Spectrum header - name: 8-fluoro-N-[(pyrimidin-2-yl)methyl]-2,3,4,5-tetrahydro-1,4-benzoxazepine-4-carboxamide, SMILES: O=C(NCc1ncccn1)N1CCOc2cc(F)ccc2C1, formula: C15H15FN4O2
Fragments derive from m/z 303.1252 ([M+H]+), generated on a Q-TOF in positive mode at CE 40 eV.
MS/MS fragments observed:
# BIG PEAKS, above 30% of base peak
93.0458 123.0616 136.0513
# MID-SIZE PEAKS, 5-30%
125.0409 151.0563 168.0830 179.0940 194.0624
Ion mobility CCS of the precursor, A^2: 165.9
